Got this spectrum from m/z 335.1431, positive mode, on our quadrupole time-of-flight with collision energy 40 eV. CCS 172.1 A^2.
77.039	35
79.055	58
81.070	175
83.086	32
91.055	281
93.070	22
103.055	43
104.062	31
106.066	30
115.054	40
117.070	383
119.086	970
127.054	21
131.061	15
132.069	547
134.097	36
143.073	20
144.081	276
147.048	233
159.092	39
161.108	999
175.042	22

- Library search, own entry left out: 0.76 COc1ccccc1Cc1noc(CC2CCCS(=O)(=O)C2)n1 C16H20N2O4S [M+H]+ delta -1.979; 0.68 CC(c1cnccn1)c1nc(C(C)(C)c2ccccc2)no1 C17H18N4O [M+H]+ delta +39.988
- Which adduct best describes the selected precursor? [M+H]+
- Write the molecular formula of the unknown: C17H22N2O3S
- Main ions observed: 161.108 C10H13N2+, 147.048 C6H11O2S+, 132.069 C8H8N2+, 119.086 C9H11+, 117.070 C9H9+, 91.055 C7H7+, 81.070 C6H9+, 79.055 C6H7+
- Write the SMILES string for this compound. CCc1ccccc1Cc1noc(CC2CCCS(=O)(=O)C2)n1
